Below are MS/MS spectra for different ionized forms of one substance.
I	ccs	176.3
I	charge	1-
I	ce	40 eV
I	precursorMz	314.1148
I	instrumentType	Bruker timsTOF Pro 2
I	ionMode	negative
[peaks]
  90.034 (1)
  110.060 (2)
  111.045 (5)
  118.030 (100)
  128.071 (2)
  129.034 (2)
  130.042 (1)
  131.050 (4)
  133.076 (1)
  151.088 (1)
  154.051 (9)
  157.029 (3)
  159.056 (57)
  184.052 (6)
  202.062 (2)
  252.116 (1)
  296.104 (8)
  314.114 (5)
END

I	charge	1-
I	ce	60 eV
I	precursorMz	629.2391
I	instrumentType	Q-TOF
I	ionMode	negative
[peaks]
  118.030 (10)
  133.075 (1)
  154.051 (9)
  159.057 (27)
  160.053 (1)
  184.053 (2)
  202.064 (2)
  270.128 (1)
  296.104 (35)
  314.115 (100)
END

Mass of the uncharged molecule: 315.1221 from 314.1148 as [M-H]-, 315.1232 from 629.2391 as [2M-H]-.
{"formula": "C16H17N3O4", "fragments": "from the [M-H]- precursor, 296.104 C16H14N3O3-; 184.052 C10H6N3O-; 159.056 C9H7N2O-; 154.051 C7H8NO3-; 118.030 C7H4NO-", "smiles": "c1ccc(O)c(-c2cc(C(=O)NC3CCC(C(=O)O)C3)n[nH]2)c1"}
